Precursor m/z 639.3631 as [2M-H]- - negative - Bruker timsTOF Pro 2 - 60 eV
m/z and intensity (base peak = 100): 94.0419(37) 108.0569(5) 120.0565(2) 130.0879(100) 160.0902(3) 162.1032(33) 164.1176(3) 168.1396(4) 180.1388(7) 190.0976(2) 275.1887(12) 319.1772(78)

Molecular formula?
C16H24N4O3
Propose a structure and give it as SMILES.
CC(C)CC(NC(=O)C1CCN(c2cnccn2)CC1)C(=O)O
Which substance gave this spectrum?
(2R)-4-methyl-2-{[1-(pyrazin-2-yl)piperidin-4-yl]formamido}pentanoic acid
